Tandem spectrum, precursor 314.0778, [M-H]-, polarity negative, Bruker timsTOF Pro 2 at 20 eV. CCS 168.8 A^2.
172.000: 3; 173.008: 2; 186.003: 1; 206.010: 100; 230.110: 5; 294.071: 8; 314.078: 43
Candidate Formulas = C12H17ClF3NO3 (+0.5 ppm), C13H15F2N3O2S (-0.7 ppm), C14H19FNO2PS (-2.3 ppm), C14H16F2NO3P (+4.7 ppm); 55 CHNOPSFCl formulas within 10 ppm
Formula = C13H15F2N3O2S
Fragments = 294.071 C13H13FN3O2S-, 206.010 C7H6F2NO2S-
Groups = sulfonamide, benzene ring, pyrazole, aryl fluoride
Name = N-[(1,5-dimethyl-1H-pyrazol-4-yl)methyl]-2,5-difluoro-4-methylbenzene-1-sulfonamide
Smiles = Cc1cc(F)c(S(=O)(=O)NCc2cnn(C)c2C)cc1F
